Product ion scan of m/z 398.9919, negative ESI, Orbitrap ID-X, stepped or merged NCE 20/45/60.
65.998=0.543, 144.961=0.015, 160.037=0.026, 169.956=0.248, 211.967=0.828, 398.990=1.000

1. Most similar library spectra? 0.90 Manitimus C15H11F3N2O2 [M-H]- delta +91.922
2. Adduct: [M-H]-
3. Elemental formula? C17H9Cl2F3N2O2
4. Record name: TPC2-A1-N
5. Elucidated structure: N#CC(C(=O)Nc1ccc(C(F)(F)F)cc1)=C(O)c1cc(Cl)cc(Cl)c1
